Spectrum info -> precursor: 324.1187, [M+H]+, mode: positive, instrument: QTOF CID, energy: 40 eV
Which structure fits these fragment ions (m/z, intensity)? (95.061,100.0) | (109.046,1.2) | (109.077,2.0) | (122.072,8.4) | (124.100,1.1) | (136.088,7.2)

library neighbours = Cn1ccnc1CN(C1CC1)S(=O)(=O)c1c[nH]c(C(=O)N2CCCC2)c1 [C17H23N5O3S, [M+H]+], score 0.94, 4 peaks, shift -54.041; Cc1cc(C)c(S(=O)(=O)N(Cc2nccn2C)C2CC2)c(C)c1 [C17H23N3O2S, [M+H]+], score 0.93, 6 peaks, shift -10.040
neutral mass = 323.1104
candidate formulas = C8H18FN9S2 (+1.1 ppm), C7H20ClF2N7OS (+2.4 ppm), C15H18FN3O2S (+3.2 ppm), C12H22FN3O2S2 (-7.2 ppm), C8H19F2N3O8 (-8.0 ppm); 56 CHNOPSFCl formulas within 10 ppm
formula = C15H18FN3O2S
precursor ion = C15H19FN3O2S+
rdbe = 8
smiles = Cc1cc(F)ccc1S(=O)(=O)N(Cc1nccn1C)C1CC1
name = N-cyclopropyl-4-fluoro-2-methyl-N-[(1-methyl-1H-imidazol-2-yl)methyl]benzene-1-sulfonamide
